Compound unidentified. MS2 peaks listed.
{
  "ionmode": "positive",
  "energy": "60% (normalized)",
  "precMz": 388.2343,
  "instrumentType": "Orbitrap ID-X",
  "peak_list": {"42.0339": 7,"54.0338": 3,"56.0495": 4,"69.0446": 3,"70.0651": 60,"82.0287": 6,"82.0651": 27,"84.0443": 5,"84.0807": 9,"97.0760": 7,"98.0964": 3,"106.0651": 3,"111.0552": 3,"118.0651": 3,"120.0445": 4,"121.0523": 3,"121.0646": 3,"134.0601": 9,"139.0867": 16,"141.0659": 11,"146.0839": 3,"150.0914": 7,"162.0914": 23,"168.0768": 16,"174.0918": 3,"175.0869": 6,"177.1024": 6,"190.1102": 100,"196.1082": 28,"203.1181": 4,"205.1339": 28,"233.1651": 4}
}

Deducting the [M+H]+ adduct from the precursor gives 388.2343 - 1.0073 = 387.2270 Da.
At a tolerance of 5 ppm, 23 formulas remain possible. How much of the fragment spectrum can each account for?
C20H29N5O3 0.0 ppm, 100%
C14H30N9O2P +2.6 ppm, 100%
C17H30FN5O4 -3.0 ppm, 97%
C18H34N3O4P -4.3 ppm, 98%
Tied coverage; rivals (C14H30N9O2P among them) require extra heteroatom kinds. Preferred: C20H29N5O3, 0.0 ppm, RDBE 9.
How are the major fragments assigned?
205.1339 C12H17N2O+, loss of C8H13N3O2
196.1082 C9H14N3O2+, loss of C11H16N2O
190.1102 C11H14N2O+, loss of C9H16N3O2
82.0651 C5H8N+, loss of C15H22N4O3
70.0651 C4H8N+, loss of C16H22N4O3
Fragments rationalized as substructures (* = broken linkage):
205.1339 *CN1CCN(c2ccccc2OC)CC1
196.1082 *CCCNc1cc(=O)n(C)c(=O)n1C
190.1102 *N1CCN(c2ccccc2OC)CC1
Spectrum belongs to urapidil (C20H29N5O3); structure given as COc1ccccc1N1CCN(CCCNc2cc(=O)n(C)c(=O)n2C)CC1.
